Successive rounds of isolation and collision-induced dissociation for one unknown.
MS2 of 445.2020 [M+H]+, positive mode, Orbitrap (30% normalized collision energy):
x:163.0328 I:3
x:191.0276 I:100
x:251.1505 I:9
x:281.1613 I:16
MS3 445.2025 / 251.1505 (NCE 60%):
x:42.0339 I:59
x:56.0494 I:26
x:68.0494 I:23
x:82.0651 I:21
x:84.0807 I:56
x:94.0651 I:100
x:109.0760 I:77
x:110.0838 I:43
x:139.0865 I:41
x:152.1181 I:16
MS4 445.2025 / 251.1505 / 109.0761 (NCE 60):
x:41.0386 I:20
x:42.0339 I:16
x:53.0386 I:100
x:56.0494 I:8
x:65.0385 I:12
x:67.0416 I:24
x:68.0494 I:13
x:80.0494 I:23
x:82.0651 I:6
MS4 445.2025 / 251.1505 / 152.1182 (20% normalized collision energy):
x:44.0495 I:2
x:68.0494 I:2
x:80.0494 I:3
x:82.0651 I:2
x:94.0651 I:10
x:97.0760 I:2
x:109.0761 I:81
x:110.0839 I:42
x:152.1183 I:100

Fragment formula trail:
C21H29N6O3S+, minus C9H10N2OS gives C12H19N4O2+, minus C4H5NO2 gives C8H14N3+
1. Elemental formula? C21H28N6O3S
2. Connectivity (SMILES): CCn1c(C2CCN(C(=O)c3sc(-n4cccc4)nc3C)CC2)nn(CCOC)c1=O
